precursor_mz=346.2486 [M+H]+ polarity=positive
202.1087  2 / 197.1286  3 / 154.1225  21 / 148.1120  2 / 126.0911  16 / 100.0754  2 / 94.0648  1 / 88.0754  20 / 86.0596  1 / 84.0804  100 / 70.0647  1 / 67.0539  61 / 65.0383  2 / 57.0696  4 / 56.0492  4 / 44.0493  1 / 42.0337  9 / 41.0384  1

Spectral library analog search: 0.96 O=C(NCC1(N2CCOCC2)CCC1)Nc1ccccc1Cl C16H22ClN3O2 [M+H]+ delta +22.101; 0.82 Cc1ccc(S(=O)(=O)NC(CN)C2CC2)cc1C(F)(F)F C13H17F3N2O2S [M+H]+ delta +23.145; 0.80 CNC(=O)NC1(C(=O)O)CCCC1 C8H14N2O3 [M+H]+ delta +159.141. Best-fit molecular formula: C20H31N3O2. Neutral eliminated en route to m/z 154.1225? C11H16N2O. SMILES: CC(C)(C)c1ccc(NC(=O)NCC2(N3CCOCC3)CCC2)cc1. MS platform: Orbitrap ID-X. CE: NCE 60%.
